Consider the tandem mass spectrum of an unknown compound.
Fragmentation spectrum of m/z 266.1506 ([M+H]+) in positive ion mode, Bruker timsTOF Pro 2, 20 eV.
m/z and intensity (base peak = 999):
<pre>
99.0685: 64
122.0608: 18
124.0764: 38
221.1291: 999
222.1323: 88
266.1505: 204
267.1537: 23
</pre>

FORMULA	C13H19N3O3
SMILES	COc1cccc(CN2CCOC(C)C2C(N)=O)n1
